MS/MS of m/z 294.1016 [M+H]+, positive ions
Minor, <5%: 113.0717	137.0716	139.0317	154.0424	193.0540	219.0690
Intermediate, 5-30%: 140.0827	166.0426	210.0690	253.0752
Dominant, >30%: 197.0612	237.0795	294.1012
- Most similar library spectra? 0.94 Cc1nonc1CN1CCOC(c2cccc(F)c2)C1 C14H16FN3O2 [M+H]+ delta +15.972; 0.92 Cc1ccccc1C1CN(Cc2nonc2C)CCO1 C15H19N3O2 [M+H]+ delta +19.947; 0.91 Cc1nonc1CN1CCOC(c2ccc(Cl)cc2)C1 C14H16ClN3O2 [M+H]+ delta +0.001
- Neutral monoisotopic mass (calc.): 293.0931
- Formulas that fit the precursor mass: C12H21ClNO3P (-1.5 ppm), C14H16ClN3O2 (+4.2 ppm), C11H20ClN3O2S (-7.3 ppm), C8H16F4N3O2P (+9.2 ppm); 37 CHNOPSFCl formulas within 10 ppm
- Formula: C14H16ClN3O2
- Interpreted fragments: 210.0690 C11H13ClNO+; 166.0426 C9H9ClN+; 140.0827 C6H10N3O+
- What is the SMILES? Cc1nonc1CN1CCOC(c2ccccc2Cl)C1
- MS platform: Bruker timsTOF Pro 2
- Which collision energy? 20 eV
